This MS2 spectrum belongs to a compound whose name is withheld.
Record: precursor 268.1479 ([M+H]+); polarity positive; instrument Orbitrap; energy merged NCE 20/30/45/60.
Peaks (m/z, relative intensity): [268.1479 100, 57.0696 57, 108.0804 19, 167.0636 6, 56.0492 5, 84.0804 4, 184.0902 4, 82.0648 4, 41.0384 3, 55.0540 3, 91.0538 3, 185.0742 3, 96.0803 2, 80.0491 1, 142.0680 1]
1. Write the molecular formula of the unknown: C13H21N3OS
2. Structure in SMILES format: CC(C)(C)C(=O)Nc1ncc(C2CCNCC2)s1
